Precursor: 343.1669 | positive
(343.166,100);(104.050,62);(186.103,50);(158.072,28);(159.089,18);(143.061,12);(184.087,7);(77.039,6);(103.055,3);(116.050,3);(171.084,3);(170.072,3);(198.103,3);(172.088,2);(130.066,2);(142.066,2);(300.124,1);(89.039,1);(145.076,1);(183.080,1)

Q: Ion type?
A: [M+H]+
Q: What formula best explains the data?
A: C20H18N6
Q: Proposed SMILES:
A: Cc1ccc2ncnc(N3CCn4c(nnc4-c4ccccc4)C3)c2c1
Q: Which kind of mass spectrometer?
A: Bruker timsTOF Pro 2
Q: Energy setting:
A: stepped 20/40/60 eV
Q: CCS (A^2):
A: 185.2
